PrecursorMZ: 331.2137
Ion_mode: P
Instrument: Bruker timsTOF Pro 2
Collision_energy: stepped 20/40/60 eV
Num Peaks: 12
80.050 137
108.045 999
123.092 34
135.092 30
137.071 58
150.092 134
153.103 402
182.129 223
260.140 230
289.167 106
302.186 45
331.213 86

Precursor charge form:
[M+H]+
Assigned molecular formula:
C18H26N4O2
Can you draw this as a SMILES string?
CC(C)Oc1ccc(CNCC2CCOC2c2ccnn2C)cn1
Give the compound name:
{[(2R,3S)-2-(1-methyl-1H-pyrazol-5-yl)oxolan-3-yl]methyl}({[6-(propan-2-yloxy)pyridin-3-yl]methyl})amine
